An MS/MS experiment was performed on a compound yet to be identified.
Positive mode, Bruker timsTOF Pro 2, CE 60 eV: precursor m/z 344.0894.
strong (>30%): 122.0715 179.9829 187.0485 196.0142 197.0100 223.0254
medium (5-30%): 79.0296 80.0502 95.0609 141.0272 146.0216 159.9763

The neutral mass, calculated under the [M+H]+ assumption, is 344.0894 - 1.0073 = 343.0821 Da.
The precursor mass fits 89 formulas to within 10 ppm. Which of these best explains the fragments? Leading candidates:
C14H18NO7P +0.1 ppm, 87%
C11H14ClF4N5O -0.5 ppm, 100%
C14H13ClF3N5 +2.8 ppm, 100%
C15H14N5O3P -3.8 ppm, 90%
C16H14ClN5O2 -4.3 ppm, 90%
Candidate C14H13ClF3N5 preferred (+2.8 ppm, RDBE 9); candidates such as C11H14ClF4N5O achieve the same coverage only with more heteroatom kinds.
The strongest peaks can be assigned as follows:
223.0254 C8H7ClF3N2+, loss of C6H7N3
197.0100 C6H5ClF3N2+, loss of C8H9N3
187.0485 C8H6F3N2+, loss of C6H8ClN3
179.9829 C6H2ClF3N+, loss of C8H12N4
159.9763 C6HClF2N+, loss of C8H13FN4
146.0216 C6H3F3N+, loss of C8H11ClN4
122.0715 C6H8N3+, loss of C8H6ClF3N2
The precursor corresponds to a C14H13ClF3N5 species with structure FC(F)(F)c1cnc(N2CCN(c3ncccn3)CC2)c(Cl)c1.
